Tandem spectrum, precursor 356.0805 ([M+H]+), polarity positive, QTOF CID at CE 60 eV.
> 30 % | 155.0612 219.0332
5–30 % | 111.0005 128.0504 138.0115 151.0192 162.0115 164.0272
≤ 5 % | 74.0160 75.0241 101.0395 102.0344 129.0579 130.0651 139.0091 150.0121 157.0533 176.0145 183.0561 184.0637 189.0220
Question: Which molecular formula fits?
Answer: C18H14ClN3O3
Question: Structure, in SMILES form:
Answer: n1c(C(=O)Nc2ccc3c(c2)OCO3)c(C)cn1-c1ccccc1Cl
